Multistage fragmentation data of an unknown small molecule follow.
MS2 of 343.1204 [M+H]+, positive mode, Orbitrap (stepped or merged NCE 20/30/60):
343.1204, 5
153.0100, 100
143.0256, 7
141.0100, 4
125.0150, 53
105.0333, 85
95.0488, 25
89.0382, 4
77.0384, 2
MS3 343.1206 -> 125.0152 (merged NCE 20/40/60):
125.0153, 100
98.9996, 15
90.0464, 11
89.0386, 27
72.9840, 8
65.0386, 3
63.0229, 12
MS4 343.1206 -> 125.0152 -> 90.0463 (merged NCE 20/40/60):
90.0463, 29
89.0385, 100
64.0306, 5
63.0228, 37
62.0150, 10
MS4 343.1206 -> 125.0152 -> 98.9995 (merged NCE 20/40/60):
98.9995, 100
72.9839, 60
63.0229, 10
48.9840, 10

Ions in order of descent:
C19H20ClN2O2+ -(C12H14N2O2)-> C7H6Cl+ -(Cl)-> C7H6+
C19H20ClN2O2+ -(C12H14N2O2)-> C7H6Cl+ -(C2H2)-> C5H4Cl+
Formula: C19H19ClN2O2
Smiles: Cc1ccc(Cl)cc1C(=O)N1CCN(C(=O)c2ccccc2)CC1
